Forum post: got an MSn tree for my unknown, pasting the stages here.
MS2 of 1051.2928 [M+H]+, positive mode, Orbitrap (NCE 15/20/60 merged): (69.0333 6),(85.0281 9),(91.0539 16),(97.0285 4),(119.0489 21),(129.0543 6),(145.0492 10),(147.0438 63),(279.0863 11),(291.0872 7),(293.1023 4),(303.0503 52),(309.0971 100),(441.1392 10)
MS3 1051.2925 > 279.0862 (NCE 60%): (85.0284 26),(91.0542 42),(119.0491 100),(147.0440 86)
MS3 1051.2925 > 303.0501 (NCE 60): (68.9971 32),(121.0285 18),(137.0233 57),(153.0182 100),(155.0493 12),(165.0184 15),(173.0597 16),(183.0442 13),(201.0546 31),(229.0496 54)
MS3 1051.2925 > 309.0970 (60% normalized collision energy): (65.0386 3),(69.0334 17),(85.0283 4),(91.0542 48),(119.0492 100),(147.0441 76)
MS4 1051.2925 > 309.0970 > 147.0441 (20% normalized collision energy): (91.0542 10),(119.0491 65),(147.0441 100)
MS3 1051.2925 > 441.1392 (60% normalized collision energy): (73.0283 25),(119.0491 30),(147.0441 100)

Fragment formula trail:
C47H55O27+ -(C32H44O20)-> C15H11O7+
C47H55O27+ -(C32H38O20)-> C15H17O7+ -(C6H10O5)-> C9H7O2+
1. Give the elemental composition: C47H54O27
2. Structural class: Flavonoid glycosides
3. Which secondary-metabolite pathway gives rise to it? Shikimates and Phenylpropanoids; Flavonoids
4. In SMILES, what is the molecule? CC1OC(OCC2OC(Oc3c(-c4ccc(O)c(O)c4)oc4cc(O)cc(O)c4c3=O)C(OC(=O)C=Cc3ccc(O)cc3)C(OC3OCC(O)C(O)C3O)C2O)C(O)C(OC2OC(CO)C(O)C(O)C2O)C1O
5. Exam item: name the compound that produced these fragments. Camelliquercetiside A
6. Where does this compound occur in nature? Camellia sinensis
